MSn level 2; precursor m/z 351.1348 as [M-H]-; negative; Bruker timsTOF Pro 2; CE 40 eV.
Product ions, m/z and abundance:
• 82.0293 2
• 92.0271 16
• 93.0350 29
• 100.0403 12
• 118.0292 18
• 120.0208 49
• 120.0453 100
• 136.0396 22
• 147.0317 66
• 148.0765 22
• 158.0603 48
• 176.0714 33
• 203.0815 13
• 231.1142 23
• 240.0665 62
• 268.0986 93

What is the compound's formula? C20H20N2O4. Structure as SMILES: O=C(CN1C(=O)CCOc2ccccc21)NC1CCOc2ccccc21.
